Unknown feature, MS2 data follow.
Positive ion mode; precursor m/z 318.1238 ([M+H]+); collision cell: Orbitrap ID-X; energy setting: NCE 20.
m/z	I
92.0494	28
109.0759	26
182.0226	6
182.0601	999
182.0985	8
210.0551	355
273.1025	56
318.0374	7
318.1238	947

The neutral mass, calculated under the [M+H]+ assumption, is 318.1238 - 1.0073 = 317.1165 Da.
Against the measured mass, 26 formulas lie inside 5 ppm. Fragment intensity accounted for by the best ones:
C10H17FN7O2P 0.0 ppm, 99%
C19H15N3O2 +0.3 ppm, 99%
C11H17ClFN7O -0.6 ppm, 100%
C9H13F2N9O2 +1.6 ppm, 100%
Candidate C19H15N3O2 preferred (+0.3 ppm, RDBE 14); candidates such as C9H13F2N9O2 achieve the same coverage only with more heteroatom kinds.
Consistent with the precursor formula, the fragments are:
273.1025 C18H13N2O+, loss of formamide (or NH3 + CO) (CH3NO)
210.0551 C13H8NO2+, loss of C6H8N2
182.0601 C12H8NO+, loss of C7H8N2O
Confirmed: O=C(CN1C(=O)c2cccc3cccc1c23)NCc1cccnc1 (C19H15N3O2).
